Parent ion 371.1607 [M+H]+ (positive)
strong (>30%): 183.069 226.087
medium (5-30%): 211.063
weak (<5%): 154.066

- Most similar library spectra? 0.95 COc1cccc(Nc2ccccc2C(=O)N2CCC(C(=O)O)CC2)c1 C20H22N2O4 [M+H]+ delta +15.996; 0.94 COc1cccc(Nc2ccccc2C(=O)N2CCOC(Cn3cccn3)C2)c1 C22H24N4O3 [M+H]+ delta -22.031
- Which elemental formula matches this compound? C20H22N2O5
- Formula, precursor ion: C20H23N2O5+
- Functional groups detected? carboxylic acid, amide, methoxy, aniline nitrogen, benzene ring, morpholine
- Predicted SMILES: COc1ccc(Nc2ccccc2C(=O)N2CCOC(CC(=O)O)C2)cc1
- Which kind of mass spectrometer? Bruker timsTOF Pro 2
- Collision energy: stepped 20/40/60 eV
- CCS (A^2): 184.3
